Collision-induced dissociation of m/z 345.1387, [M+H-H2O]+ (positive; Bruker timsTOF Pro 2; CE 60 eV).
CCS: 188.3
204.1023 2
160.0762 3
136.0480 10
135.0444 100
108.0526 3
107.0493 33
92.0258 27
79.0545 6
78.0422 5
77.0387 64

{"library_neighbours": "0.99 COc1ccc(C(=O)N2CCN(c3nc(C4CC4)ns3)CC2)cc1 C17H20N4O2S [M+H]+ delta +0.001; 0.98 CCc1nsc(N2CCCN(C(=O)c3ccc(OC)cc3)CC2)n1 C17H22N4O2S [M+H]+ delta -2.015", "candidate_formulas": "C11H28Cl2N6OS (-0.7 ppm), C17H22N4O3S (+2.0 ppm), C14H29ClF2N2S2 (-2.4 ppm); 94 CHNOPSFCl formulas within 10 ppm", "formula": "C17H22N4O3S", "diagnostic_ions": "77.0387 = phenyl", "groups": "amide; thioether; benzene ring; pyrimidine", "smiles": "CCOc1ccc(NC(=O)CSc2nc(C)cc(N)n2)cc1OCC"}
